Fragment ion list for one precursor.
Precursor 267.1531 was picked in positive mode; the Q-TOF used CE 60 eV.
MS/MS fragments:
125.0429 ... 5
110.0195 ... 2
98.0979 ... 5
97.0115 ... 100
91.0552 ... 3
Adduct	[M+H]+
Formula	C14H22N2OS
Smiles	c1ccc(CC(C)C(=O)N2CCC(N)CC2C)s1
Name	1-(4-amino-2-methylpiperidin-1-yl)-2-methyl-3-(thiophen-2-yl)propan-1-one
